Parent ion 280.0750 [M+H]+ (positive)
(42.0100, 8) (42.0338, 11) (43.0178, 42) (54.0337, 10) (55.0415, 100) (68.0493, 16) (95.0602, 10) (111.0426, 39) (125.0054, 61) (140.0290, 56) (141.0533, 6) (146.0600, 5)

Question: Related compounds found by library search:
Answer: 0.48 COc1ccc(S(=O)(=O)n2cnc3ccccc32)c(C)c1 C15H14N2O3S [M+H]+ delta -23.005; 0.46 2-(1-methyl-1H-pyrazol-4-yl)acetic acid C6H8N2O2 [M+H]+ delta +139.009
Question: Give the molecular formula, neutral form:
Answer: C12H13N3O3S
Question: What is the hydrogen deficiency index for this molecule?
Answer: 8
Question: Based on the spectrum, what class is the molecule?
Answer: Organoheterocyclic compounds > Azoles > Imidazoles
Question: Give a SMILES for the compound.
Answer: CSc1ccc(OCc2ncc([N+](=O)[O-])n2C)cc1
Question: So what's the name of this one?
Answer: Fexinidazole
Question: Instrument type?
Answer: Orbitrap ID-X
Question: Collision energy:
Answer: NCE 60
